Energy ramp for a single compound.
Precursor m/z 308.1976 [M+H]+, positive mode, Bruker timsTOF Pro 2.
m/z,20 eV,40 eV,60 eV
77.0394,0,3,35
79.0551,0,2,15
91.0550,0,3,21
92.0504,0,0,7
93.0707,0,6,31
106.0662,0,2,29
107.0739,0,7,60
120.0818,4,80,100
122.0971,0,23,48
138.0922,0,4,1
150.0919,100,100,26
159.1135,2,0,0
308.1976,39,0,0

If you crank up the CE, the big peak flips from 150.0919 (C9H12NO+) to 120.0818 (C8H10N+).
{"fragments": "150.0919 C9H12NO+, 122.0971 C8H12N+, 120.0818 C8H10N+, 107.0739 C7H9N+, 106.0662 C7H8N+, 91.0550 C7H7+, 79.0551 C6H7+", "formula": "C16H25N3O3", "smiles": "COc1nc(C)cc(C)c1CN1CCCC(O)(CC(N)=O)C1"}
